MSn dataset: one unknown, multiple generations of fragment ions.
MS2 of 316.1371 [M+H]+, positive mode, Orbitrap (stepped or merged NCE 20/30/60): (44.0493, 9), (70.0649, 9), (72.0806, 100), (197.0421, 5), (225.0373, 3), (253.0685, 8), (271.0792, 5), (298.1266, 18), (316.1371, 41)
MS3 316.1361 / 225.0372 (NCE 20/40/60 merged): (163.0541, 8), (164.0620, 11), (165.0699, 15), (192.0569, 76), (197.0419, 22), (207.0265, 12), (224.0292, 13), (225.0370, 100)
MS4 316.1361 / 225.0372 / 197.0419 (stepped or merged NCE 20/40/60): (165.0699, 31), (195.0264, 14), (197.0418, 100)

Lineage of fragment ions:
C18H22NO2S+, minus C4H13NO gives C14H9OS+, minus CO gives C13H9S+
- What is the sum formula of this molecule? C18H21NO2S
- SMILES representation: CN(C)CCOc1cccc2c1Sc1ccccc1CC2O
